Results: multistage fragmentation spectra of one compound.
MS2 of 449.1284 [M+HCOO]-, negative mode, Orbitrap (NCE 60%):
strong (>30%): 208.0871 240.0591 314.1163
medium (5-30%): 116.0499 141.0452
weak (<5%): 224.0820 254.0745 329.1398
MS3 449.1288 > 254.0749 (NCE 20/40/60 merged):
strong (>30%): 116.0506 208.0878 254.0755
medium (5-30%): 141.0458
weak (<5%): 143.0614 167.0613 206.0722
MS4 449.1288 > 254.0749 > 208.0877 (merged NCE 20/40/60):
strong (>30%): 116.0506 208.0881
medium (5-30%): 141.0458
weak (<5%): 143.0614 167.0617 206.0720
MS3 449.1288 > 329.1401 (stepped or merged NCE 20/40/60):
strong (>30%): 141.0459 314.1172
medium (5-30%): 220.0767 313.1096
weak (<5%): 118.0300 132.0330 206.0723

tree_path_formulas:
C23H21N4O4S- -(C9H9NO4)-> C14H12N3S- -(CH2S)-> C13H10N3-
- So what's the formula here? C22H20N4O2S
- Proposed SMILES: c1(OC)ccc(NC(=O)CSc2cc(C)nc3c(-c4ccccc4)cnn23)cc1
